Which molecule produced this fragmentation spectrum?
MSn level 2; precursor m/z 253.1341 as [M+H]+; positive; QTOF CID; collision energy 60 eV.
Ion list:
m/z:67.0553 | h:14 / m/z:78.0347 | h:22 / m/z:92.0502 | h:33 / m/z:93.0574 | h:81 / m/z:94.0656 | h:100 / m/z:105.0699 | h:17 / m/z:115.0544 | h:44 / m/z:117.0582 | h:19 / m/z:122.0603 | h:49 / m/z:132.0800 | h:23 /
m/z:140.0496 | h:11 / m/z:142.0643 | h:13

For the [M+H]+ case the neutral comes to 253.1341 - 1.0073 = 252.1268 Da.
formula_candidates=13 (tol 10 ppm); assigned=C16H16N2O; error=+2.2 ppm; rdbe=10
Identify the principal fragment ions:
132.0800 C9H10N+, loss of C7H7NO
122.0603 C7H8NO+, loss of C9H9N
117.0582 C8H7N+, loss of C8H10NO
115.0544 C9H7+, loss of C7H10N2O
105.0699 C8H9+, loss of C8H8N2O
94.0656 C6H8N+, loss of C10H9NO
93.0574 C6H7N+, loss of C10H10NO
92.0502 C6H6N+, loss of C10H11NO
78.0347 C5H4N+, loss of C11H13NO
All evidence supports C16H16N2O with the connectivity Cc1ccc(C(=O)N2CCc3ccccc3C2)cn1.
